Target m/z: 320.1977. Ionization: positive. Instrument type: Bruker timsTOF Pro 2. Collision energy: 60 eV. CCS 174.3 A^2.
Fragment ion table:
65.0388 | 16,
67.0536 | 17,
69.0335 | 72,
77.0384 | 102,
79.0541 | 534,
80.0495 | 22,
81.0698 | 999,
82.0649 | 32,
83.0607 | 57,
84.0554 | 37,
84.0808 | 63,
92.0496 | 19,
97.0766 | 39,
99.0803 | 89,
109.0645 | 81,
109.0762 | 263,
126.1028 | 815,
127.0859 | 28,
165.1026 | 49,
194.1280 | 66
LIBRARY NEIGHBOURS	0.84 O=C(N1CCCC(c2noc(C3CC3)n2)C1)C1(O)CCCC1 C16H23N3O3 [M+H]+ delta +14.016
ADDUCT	[M+H]+
FORMULA	C17H25N3O3
DIAGNOSTIC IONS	84.0808 = tetrahydropyridinium (piperidine type)
RDBE	7
SMILES	O=C(N1CCCC(c2noc(C3CC3)n2)C1)C1(O)CCCCC1
NAME	1-[3-(5-cyclopropyl-1,2,4-oxadiazol-3-yl)piperidine-1-carbonyl]cyclohexan-1-ol
